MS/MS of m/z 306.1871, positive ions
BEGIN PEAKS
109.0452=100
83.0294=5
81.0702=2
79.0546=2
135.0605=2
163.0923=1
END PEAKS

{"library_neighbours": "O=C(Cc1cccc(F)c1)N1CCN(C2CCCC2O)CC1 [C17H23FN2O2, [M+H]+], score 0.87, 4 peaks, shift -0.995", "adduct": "[M+H]+", "candidate_formulas": "C11H24FN7S (+0.1 ppm), C18H24FNO2 (+2.3 ppm), C8H22F3N7O2 (+3.7 ppm), C13H25ClFN5 (+5.2 ppm); 13 CHNOPSFCl formulas within 10 ppm", "formula": "C18H24FNO2", "precursor_ion": "C18H25FNO2+", "fragments": "109.0452 C7H6F+", "diagnostic_ions": "109.0452 = fluorobenzyl", "smiles": "O=C(NCC1CCCC1O)C1(c2cccc(F)c2)CCCC1", "instrument": "Bruker timsTOF Pro 2", "collision_energy": "60 eV", "ccs": "173.1"}
